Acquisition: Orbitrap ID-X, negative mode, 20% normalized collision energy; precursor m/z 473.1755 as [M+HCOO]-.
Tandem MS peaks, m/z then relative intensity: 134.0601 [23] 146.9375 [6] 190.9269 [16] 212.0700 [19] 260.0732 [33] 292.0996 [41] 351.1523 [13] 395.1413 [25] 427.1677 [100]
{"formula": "C23H28N2O4S", "smiles": "COC(=O)C(CCSC)NC(=O)C(Cc1ccccc1)NC(=O)c1ccc(C)cc1"}
